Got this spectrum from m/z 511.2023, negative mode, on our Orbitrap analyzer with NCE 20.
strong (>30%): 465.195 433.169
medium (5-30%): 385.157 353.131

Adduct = [M+HCOO]-
Formula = C25H30N4O3S
Fragments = 465.195 C25H29N4O3S-; 433.169 C24H25N4O2S-
Class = Amino acids, peptides, and analogues
Groups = ester; amide; methoxy; secondary amine; thioether; benzene ring; imidazole
Smiles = COC(=O)C(CCSC)NC(=O)c1ccc(CNCc2cnc[nH]2)cc1-c1ccccc1C
